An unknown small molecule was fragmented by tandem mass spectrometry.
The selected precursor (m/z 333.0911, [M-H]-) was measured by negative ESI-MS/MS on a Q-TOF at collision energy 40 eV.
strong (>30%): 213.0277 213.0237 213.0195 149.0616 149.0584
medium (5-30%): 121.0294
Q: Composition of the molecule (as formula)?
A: C16H18N2O4S
Q: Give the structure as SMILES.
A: O=S(=O)(NC(C)c1ccccn1)c1cccc(C(=O)OCC)c1
Q: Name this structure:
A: ethyl 3-{[1-(pyridin-2-yl)ethyl]sulfamoyl}benzoate
